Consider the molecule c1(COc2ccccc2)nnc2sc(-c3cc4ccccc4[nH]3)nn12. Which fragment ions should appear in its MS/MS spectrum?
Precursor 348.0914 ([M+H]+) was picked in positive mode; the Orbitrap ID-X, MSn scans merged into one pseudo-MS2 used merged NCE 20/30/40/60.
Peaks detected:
moz = 83.9900 y = 89
moz = 103.0415 y = 21
moz = 156.0554 y = 27
moz = 157.0632 y = 72
moz = 160.0213 y = 32
moz = 254.0495 y = 100
moz = 255.0573 y = 74
moz = 348.0912 y = 97
